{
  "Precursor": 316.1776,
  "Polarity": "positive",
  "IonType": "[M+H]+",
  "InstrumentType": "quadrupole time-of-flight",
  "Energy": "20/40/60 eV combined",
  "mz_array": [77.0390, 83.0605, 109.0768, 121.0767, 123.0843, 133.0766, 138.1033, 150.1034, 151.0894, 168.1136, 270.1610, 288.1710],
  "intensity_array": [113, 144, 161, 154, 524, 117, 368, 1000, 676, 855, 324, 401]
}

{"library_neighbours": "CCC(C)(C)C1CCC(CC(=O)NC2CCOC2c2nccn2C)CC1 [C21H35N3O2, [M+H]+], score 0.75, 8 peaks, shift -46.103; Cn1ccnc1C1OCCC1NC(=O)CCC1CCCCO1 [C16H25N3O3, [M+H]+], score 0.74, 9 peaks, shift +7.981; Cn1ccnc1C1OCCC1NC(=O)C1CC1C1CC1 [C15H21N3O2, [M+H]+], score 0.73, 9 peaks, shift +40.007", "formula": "C16H21N5O2", "fragments": "288.1710 C16H22N3O2+; 168.1136 C8H14N3O+; 150.1034 C8H12N3+", "smiles": "C#CCCC1(CCC(=O)NC2CCOC2c2nccn2C)N=N1", "name": "rac-3-[3-(but-3-yn-1-yl)-3H-diazirin-3-yl]-N-[(2R,3R)-2-(1-methyl-1H-imidazol-2-yl)oxolan-3-yl]propanamide"}
